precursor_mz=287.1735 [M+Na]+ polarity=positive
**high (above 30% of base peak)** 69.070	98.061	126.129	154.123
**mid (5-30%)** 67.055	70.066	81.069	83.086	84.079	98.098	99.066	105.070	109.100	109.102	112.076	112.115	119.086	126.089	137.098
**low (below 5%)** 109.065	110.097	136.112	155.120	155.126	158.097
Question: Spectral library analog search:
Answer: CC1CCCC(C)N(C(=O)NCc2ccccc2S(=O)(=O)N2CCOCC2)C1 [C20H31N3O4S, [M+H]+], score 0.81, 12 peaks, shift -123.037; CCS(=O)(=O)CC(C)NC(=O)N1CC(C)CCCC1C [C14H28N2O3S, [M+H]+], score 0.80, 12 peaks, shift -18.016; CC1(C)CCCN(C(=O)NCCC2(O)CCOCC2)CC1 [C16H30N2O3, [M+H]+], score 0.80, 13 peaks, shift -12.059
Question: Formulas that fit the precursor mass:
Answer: C8H24N8S (-0.7 ppm), C15H24N2O2 (+1.9 ppm), C12H25FN2O3 (-2.4 ppm), C13H29O3P (-4.4 ppm), C8H21FN8O (+7.7 ppm); 7 CHNOPSFCl formulas within 10 ppm
Question: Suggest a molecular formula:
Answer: C15H24N2O2
Question: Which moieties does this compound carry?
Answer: amide
Question: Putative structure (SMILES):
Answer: CCC1CCCCCN1C(=O)c1cc(C(C)C)on1
Question: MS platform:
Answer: Bruker timsTOF Pro 2
Question: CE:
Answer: 40 eV
Question: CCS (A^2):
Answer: 177.3
